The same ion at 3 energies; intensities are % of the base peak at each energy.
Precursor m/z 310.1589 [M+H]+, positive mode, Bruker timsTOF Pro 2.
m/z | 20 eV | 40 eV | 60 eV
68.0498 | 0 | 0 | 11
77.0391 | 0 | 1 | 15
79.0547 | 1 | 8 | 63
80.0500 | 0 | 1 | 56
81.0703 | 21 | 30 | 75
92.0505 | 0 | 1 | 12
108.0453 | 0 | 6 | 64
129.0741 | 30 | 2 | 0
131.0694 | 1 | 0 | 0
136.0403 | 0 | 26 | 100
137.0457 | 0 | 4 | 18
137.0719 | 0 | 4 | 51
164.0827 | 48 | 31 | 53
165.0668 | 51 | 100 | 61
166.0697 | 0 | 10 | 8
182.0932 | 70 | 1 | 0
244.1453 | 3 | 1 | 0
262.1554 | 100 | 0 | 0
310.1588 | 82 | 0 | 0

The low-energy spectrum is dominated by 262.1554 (C14H20N3O2+), the high-energy spectrum by 136.0403 (C7H6NO2+).
Q: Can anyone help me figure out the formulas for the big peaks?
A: 262.1554 C14H20N3O2+, 182.0932 C8H12N3O2+, 165.0668 C8H9N2O2+, 164.0827 C8H10N3O+, 137.0719 C7H9N2O+, 136.0403 C7H6NO2+, 129.0741 C7H13S+, 108.0453 C6H6NO+
Q: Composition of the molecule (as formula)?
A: C15H23N3O2S
Q: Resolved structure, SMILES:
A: CSC1CCCC(NC(=O)c2c(C)c(C)nn(C)c2=O)C1
